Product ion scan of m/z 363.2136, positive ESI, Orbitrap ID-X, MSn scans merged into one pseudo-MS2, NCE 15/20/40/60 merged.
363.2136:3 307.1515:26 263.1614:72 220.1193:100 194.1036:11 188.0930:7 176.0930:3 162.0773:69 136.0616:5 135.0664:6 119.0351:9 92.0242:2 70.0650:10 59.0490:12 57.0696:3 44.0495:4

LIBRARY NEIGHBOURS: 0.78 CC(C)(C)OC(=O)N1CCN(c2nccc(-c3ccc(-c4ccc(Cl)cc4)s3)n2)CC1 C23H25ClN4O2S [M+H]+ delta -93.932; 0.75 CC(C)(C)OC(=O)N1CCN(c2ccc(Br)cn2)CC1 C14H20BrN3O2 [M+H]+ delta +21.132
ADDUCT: [M+H]+
FORMULA: C17H26N6O3
FRAGMENTS: 307.1515 C13H19N6O3+, 263.1614 C12H19N6O+, 220.1193 C10H14N5O+, 194.1036 C8H12N5O+, 162.0773 C7H8N5+, 119.0351 C5H3N4+, 70.0650 C4H8N+, 59.0490 C3H7O+
DIAGNOSTIC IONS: 136.0616 = protonated adenine
SMILES: COCCn1cnc2c(N3CCN(C(=O)OC(C)(C)C)CC3)ncnc21
NAME: tert-butyl 4-[9-(2-methoxyethyl)-9H-purin-6-yl]piperazine-1-carboxylate
